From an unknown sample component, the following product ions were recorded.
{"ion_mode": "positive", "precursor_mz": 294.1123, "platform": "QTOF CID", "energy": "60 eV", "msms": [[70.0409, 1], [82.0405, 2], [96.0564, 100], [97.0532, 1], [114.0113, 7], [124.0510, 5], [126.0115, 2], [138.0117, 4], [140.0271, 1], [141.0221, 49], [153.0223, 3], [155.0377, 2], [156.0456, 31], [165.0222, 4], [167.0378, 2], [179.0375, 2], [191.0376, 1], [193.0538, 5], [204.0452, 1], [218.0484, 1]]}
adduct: [M+H]+
formula: C13H16ClN5O
name: N-[5-chloro-2-(dimethylamino)phenyl]-3-(4H-1,2,4-triazol-3-yl)propanamide
smiles: CN(C)c1ccc(Cl)cc1NC(=O)CCc1nnc[nH]1
